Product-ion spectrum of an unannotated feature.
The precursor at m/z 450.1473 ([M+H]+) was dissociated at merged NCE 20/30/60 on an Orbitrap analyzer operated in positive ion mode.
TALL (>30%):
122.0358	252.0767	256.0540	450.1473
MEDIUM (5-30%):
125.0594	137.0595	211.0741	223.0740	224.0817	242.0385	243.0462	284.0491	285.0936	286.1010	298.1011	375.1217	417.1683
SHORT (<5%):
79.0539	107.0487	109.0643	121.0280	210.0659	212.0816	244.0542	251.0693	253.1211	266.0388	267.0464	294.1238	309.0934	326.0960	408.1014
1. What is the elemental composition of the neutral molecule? C24H23N3O4S
2. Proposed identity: N-(6-isopropyl-5-oxo-5,6-dihydropyrido[2,3-b][1,5]benzothiazepin-9-yl)-2-(2-methoxyphenoxy)acetamide
3. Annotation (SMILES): COc1ccccc1OCC(=O)Nc1ccc2c(c1)Sc1ncccc1C(=O)N2C(C)C
